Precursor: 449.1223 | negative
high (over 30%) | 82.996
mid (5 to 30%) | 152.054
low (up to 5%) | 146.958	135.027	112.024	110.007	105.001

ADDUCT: [M+HCOO]-
FORMULA: C20H24N2O3S2
FRAGMENTS: 152.054 C8H10NS-; 146.958 C4H3O2S2-; 82.996 C4H3S-
RDBE: 10
SMILES: Cc1ccccc1C1(CNC(=O)NC2CC(C)S(=O)(=O)c3sccc32)CC1
INSTRUMENT: Bruker timsTOF Pro 2
COLLISION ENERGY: 60 eV
CCS: 204.4
